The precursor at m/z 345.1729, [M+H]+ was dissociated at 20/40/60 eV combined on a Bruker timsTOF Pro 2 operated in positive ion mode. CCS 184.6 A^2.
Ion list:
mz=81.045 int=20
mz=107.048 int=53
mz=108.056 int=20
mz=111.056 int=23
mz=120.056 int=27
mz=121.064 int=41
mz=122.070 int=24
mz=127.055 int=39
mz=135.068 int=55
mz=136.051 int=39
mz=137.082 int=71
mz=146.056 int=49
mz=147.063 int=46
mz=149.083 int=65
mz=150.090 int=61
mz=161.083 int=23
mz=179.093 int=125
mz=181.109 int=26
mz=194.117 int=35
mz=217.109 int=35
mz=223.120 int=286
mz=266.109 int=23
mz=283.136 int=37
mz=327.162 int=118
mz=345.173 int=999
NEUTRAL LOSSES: H2O (water) to 327.162
FORMULA: C18H21FN4O2
NAME: 5-(4-fluorophenyl)-1-[2-(morpholin-4-yl)pyrimidin-4-yl]pyrrolidin-3-ol
SMILES: OC1CC(c2ccc(F)cc2)N(c2ccnc(N3CCOCC3)n2)C1
